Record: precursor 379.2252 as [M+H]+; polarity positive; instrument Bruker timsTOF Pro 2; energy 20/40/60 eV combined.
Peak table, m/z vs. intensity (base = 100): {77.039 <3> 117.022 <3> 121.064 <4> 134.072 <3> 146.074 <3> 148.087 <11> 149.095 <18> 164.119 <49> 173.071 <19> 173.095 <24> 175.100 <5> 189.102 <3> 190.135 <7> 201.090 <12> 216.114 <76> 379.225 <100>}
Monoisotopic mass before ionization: 378.2168
Calculated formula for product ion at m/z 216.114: C12H14N3O+
The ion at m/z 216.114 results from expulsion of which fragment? C9H13N3
Telltale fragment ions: 77.039 = phenyl
Which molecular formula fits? C21H26N6O
Hydrogen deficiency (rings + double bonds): 12
Substructures: methoxy, benzene ring, piperazine, pyrimidine
Please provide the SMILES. COc1ccc2nc(N3CCN(c4nccc(C(C)C)n4)CC3)c(C)nc2c1
